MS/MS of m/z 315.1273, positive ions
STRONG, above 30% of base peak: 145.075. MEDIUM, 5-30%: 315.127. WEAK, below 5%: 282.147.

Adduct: [M+H]+. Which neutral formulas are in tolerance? C16H18N4OS (-0.3 ppm), C15H20ClFN2O2 (+0.9 ppm), C14H20FN2O3P (+1.5 ppm); 23 CHNOPSFCl formulas within 5 ppm. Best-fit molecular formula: C16H18N4OS. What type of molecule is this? Benzimidazoles. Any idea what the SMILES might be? CCCc1cc(=O)nc(SCc2nc3ccccc3n2C)[nH]1. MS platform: Orbitrap ID-X. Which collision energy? 20% (normalized).
